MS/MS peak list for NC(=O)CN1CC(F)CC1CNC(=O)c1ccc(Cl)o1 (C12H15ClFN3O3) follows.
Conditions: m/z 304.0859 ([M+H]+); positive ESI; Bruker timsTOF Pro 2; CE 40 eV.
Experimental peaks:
67.055	52	C5H7+
80.050	33	C5H6N+
82.065	78	C5H8N+
93.058	24
94.065	996	C6H8N+
102.071	32	C5H9FN+
114.072	999	C6H9FN+
114.994	171
128.974	749	C5H2ClO2+
130.067	39	C6H9FNO+
139.087	35	C7H11N2O+
157.077	36	C7H10FN2O+
159.093	63
210.033	22
230.039	32	C10H10ClFNO2+
239.058	47	C11H12ClN2O2+
259.065	120	C11H13ClFN2O2+
CCS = 165.8
